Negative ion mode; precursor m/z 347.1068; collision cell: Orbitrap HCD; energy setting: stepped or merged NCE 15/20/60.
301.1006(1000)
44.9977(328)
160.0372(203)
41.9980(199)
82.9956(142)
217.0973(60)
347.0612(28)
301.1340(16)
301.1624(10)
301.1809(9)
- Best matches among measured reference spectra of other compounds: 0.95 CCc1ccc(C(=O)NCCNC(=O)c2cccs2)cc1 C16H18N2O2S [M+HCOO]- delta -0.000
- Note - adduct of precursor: [M+HCOO]-
- Formula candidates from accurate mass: C16H18N2O2S (-1.0 ppm), C11H21F2O5P (-2.9 ppm), C13H19FN2O3S (-4.8 ppm); 25 CHNOPSFCl formulas within 5 ppm
- What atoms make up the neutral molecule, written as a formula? C16H18N2O2S
- Assign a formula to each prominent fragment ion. 301.1006 C16H17N2O2S-; 217.0973 C12H13N2O2-; 82.9956 C4H3S-; 41.9980 CNO-
- Ring/double-bond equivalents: 9
- Structure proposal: Cc1ccc(C(=O)NCCNC(=O)c2cccs2)cc1C
